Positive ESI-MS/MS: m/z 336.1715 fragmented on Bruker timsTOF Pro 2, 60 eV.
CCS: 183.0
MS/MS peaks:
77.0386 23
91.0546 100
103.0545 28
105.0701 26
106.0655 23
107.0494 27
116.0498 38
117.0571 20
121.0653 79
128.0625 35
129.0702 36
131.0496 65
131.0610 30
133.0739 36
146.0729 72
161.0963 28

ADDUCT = [M+H]+
NEUTRAL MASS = 335.1634
FRAGMENTS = 146.0729 C8H8N3+; 131.0496 C9H7O+; 121.0653 C8H9O+; 116.0498 C8H6N+; 91.0546 C7H7+
DIAGNOSTIC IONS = 91.0546 = benzyl/tropylium
FORMULA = C20H21N3O2
GROUPS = methoxy, urea, benzene ring, indole, pyrrolidine
SMILES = COc1cccc(C2CCCN2C(=O)Nc2ccc3[nH]ccc3c2)c1
